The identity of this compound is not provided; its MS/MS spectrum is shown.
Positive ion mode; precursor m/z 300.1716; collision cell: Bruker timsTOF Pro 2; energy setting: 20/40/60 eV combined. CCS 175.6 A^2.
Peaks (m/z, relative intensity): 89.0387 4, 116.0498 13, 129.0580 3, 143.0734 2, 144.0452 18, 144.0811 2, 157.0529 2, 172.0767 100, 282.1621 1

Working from [M+H]+: M = 300.1716 - 1.0073 = 299.1643 Da.
Note: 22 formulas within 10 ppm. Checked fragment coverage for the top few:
C8H23FN7O2P +2.8 ppm, 83%
C17H21N3O2 +3.2 ppm, 100%
C9H25N5O4S +5.3 ppm, 71%
C12H22ClN7 +6.0 ppm, 85%
C10H18FN9O +8.3 ppm, 87%
m/z 282.1621 cannot arise from C10H18FN9O, but from C17H21N3O2 it is readily C17H20N3O+.
C17H21N3O2 accounts for the largest share of fragment intensity and is selected (+3.2 ppm, RDBE 9).
Explained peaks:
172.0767 C11H10NO+, loss of C6H12N2O
144.0452 C9H6NO+, loss of C8H16N2O
129.0580 C9H7N+, loss of C8H15N2O2
116.0498 C8H6N+, loss of C9H16N2O2
Fragment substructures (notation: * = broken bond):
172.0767 *C(=O)c1cn(CC)c2ccccc12
144.0452 *C(=O)c1cn(*)c2ccccc12
129.0580 *Cn1cc(*)c2ccccc21
116.0498 *c1cn(*)c2ccccc12
The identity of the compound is CCn1cc(C(=O)NCC2CCCC(=O)N2)c2ccccc21, formula C17H21N3O2.
